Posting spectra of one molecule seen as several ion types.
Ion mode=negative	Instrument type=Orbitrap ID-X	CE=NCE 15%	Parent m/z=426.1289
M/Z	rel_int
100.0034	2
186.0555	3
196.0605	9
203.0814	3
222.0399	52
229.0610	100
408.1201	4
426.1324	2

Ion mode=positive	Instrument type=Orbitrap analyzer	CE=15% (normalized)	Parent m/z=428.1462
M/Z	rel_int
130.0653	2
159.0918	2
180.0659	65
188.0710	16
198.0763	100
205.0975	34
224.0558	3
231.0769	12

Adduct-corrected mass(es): 427.1362 from 426.1289 as [M-H]-, 427.1389 from 428.1462 as [M+H]+.
Write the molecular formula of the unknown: C21H21N3O7
Fragment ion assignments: from the [M-H]- precursor, 408.1201 C21H18N3O6-; 229.0610 C12H9N2O3-; 222.0399 C10H8NO5-; 196.0605 C9H10NO4-
Which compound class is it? Organic acids and derivatives > Carboxylic acids and derivatives
Tentative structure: COc1cc(NC(=O)NC(Cc2c[nH]c3ccccc23)C(=O)O)c(C(=O)O)cc1OC
